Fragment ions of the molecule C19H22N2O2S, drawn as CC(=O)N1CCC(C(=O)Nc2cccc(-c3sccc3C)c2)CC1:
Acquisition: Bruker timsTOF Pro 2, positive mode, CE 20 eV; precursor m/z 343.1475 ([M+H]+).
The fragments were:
Intense, 30-100%: [112.0764 [C6H10NO+], 154.0869 [C8H12NO2+], 343.1480 [C19H23N2O2S+]]
Moderate, 5-30%: [84.0818 [C5H10N+], 126.0920 [C7H12NO+]]
Faint, 0-5%: [190.0691 [C11H12NS+]]
